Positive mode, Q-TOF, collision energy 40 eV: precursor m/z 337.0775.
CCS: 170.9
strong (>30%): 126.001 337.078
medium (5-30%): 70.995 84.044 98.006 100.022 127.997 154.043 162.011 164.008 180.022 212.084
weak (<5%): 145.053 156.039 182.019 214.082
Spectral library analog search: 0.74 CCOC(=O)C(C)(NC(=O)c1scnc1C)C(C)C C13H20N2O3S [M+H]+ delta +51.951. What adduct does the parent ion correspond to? [M+H]+. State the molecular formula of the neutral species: C16H17ClN2O2S. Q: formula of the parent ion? C16H18ClN2O2S+. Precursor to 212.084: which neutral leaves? C5H3NOS. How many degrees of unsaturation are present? 9. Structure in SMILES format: Cc1ncsc1C(=O)N1CC(c2cccc(Cl)c2)OCC1C.
